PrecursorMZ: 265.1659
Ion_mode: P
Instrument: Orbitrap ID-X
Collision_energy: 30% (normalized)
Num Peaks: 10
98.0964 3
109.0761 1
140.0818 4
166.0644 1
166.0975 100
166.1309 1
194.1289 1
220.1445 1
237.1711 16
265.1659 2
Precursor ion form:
[M+H]+
Suggest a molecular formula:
C13H20N4O2
What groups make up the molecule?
lactam, methoxy, piperazine, pyrimidine
Annotation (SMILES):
CCCC1C(=O)NCCN1c1nc(C)cc(OC)n1
Substance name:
4-(4-methoxy-6-methylpyrimidin-2-yl)-3-propylpiperazin-2-one
